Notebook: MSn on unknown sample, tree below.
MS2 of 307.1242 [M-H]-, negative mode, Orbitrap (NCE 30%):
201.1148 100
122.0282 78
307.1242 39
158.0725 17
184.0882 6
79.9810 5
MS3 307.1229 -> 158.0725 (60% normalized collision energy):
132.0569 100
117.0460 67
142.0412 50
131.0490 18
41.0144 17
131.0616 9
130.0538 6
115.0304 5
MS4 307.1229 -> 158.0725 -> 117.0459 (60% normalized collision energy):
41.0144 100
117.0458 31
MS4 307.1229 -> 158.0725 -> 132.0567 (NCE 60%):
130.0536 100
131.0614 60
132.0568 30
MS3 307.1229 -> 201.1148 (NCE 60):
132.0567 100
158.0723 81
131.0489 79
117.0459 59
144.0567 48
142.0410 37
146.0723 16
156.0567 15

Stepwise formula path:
C14H19N4O2S- -(C5H11NO2S)-> C9H8N3- -(C2H3N)-> C7H5N2-
C14H19N4O2S- -(C5H11NO2S)-> C9H8N3- -(C2H2)-> C7H6N3-
C14H19N4O2S- -(C3H6O2S)-> C11H13N4-
1. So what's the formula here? C14H20N4O2S
2. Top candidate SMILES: C(C)CS(=O)(=O)N1CCN(c2nc3ccccc3[nH]2)CC1
